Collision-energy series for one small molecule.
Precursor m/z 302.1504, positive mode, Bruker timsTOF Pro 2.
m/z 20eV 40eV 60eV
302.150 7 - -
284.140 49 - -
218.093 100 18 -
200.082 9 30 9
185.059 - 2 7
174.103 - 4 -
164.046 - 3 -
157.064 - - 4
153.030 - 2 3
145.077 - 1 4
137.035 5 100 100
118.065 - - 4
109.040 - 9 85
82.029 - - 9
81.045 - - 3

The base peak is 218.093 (C11H12N3O2+) when the collision energy is low and 137.035 (C6H5N2O2+) when it is high.
Q: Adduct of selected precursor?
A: [M+H]+
Q: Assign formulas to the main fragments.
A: 284.140 C16H18N3O2+; 218.093 C11H12N3O2+; 200.082 C11H10N3O+; 137.035 C6H5N2O2+; 109.040 C5H5N2O+
Q: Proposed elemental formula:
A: C16H19N3O3
Q: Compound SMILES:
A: Cn1ncc(C(=O)O)c1C(=O)N1CC2C3C=CC(C3)C2(C)C1
